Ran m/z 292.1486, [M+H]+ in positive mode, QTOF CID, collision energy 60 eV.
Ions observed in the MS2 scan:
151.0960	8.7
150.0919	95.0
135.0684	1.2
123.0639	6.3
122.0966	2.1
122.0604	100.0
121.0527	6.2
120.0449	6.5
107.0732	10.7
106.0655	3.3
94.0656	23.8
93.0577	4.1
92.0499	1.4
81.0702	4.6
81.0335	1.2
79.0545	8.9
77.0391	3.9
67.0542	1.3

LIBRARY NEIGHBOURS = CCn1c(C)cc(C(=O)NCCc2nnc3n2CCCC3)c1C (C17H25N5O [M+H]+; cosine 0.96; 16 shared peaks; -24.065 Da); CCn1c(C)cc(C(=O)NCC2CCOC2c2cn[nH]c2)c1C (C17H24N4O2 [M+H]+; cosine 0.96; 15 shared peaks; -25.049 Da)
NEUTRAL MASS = 291.1405
CANDIDATE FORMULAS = C9H20F3N3O4 (+2.5 ppm), C15H21N3OS (+2.7 ppm), C14H23ClFNO2 (+4.1 ppm), C17H19F2NO (-7.4 ppm); 21 CHNOPSFCl formulas within 10 ppm
FORMULA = C15H21N3OS
SMILES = CCc1nc(NC(=O)c2cc(C)n(CC)c2C)sc1C
